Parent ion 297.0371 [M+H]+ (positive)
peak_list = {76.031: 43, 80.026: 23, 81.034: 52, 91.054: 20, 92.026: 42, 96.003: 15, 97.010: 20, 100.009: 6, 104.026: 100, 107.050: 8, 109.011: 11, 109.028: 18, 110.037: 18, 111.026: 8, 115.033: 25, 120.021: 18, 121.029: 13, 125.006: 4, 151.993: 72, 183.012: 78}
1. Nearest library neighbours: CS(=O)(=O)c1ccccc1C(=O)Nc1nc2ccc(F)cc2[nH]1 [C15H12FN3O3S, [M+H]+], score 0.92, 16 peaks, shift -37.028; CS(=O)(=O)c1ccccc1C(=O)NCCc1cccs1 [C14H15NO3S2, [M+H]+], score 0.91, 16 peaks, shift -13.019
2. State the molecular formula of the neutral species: C12H12N2O3S2
3. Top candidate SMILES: Cn1ccsc1=NC(=O)c1ccccc1S(C)(=O)=O
4. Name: 2-methanesulfonyl-N-(3-methyl-2,3-dihydro-1,3-thiazol-2-ylidene)benzamide
5. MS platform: Bruker timsTOF Pro 2
6. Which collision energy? 60 eV
7. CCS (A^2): 157.3
